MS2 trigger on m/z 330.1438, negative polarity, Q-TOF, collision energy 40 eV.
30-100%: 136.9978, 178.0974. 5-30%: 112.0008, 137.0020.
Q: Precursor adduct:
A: [M-H]-
Q: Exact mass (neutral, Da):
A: 331.1508
Q: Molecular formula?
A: C15H20F3N3O2
Q: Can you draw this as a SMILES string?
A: O=C(NC1(c2noc(C(F)(F)F)n2)CCCCCC1)C1CCC1
